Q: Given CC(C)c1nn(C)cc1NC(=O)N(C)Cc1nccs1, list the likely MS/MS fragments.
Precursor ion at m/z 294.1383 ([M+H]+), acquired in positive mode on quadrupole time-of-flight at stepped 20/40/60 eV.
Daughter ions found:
strong (>30%): 86.0066 [C3H4NS+] 124.0510 [C5H6N3O+] 129.0487 [C5H9N2S+] 166.0981 [C8H12N3O+]
medium (5-30%): 98.0062 [C4H4NS+]
weak (<5%): 81.0455 [C4H5N2+] 82.0530 [C4H6N2+] 96.0561 [C4H6N3+]
CCS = 168.9
